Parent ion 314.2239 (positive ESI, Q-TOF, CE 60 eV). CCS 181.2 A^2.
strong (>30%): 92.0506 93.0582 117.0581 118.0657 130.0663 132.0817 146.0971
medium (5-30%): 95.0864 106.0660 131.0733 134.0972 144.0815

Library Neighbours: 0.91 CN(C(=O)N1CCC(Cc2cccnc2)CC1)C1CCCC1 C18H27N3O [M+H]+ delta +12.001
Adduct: [M+H]+
Formula: C19H27N3O
Fragments: 146.0971 C10H12N+; 132.0817 C9H10N+; 130.0663 C9H8N+; 118.0657 C8H8N+; 117.0581 C8H7N+; 95.0864 C7H11+; 93.0582 C6H7N+; 92.0506 C6H6N+
Groups: urea; pyridine; piperidine
Smiles: O=C(NC1CCCC12CC2)N1CCC(Cc2cccnc2)CC1
